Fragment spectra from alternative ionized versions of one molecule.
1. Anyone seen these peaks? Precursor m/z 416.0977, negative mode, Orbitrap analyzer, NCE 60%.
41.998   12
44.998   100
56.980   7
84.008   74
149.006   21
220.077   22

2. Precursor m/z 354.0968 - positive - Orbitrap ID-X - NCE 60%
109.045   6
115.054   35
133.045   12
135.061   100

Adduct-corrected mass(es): 371.0995 from 416.0977 as [M+HCOO]-, 371.1001 from 354.0968 as [M+H-H2O]+.
FORMULA: C20H18FNO3S
FRAGMENTS: from the [M+H-H2O]+ precursor, 135.061 C9H8F+, 133.045 C9H6F+, 115.054 C9H7+, 109.045 C7H6F+
SMILES: O=C(NCC(O)c1ccc(-c2ccco2)s1)C1(c2ccc(F)cc2)CC1
